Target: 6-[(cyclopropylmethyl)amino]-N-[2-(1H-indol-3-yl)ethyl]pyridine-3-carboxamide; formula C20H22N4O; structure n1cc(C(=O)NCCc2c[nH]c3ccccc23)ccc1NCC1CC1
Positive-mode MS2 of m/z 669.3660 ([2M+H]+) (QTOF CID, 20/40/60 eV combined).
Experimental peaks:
peak 121.040 I=126
peak 144.082 I=31
peak 175.087 I=287
peak 281.139 I=21
peak 335.187 I=999
